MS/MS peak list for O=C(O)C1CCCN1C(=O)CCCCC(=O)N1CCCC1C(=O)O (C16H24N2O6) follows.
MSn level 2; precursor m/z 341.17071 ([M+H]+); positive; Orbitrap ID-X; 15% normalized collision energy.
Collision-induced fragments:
70.06512 ... 15 | 116.07066 ... 2 | 198.11282 ... 30 | 226.10785 ... 100 | 341.17120 ... 38
